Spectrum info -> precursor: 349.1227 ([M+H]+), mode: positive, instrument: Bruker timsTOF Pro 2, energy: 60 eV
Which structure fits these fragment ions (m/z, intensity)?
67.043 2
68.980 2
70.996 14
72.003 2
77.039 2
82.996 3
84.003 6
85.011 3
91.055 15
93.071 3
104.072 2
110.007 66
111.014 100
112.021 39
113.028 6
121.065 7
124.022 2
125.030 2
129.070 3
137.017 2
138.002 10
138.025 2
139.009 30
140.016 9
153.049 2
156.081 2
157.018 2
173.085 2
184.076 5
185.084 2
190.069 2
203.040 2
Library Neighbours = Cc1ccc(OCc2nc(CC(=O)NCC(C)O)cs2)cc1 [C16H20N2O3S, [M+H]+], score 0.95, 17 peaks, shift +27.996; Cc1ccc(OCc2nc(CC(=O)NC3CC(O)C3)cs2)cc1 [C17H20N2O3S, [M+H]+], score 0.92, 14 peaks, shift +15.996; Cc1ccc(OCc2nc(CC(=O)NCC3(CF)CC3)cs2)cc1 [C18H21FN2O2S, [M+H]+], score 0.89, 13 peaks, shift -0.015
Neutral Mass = 348.1144
Formula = C17H20N2O4S
Fragments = 139.009 C6H5NOS+; 138.002 C6H4NOS+; 111.014 C5H5NS+; 110.007 C5H4NS+; 91.055 C7H7+
Name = N-[(1,3-dioxolan-4-yl)methyl]-2-{2-[(4-methylphenoxy)methyl]-1,3-thiazol-4-yl}acetamide
Smiles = Cc1ccc(OCc2nc(CC(=O)NCC3COCO3)cs2)cc1
